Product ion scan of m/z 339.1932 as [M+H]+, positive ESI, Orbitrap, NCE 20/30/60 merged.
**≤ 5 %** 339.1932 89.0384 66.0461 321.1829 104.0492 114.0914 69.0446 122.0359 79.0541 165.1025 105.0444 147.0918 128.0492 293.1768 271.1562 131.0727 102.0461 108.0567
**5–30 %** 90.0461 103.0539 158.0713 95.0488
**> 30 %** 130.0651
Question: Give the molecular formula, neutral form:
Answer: C18H22N6O
Question: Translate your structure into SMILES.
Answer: OC1CC(Cn2cccn2)CC1NCc1ccc(-n2ccnn2)cc1
Question: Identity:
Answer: rac-(1R,2R)-4-[(1H-pyrazol-1-yl)methyl]-2-({[4-(1H-1,2,3-triazol-1-yl)phenyl]methyl}amino)cyclopentan-1-ol
